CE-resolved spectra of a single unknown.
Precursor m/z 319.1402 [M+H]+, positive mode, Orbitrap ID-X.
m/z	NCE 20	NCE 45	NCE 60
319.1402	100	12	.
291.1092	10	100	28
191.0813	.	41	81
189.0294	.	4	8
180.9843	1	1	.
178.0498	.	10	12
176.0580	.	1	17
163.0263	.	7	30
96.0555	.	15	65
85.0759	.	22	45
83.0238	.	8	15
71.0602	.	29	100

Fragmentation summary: 291.1092 C13H15N4O4+. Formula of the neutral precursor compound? C15H18N4O4. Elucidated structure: CCOC(=O)c1ccc(Oc2nc(OC)nc(N(C)C)n2)cc1.
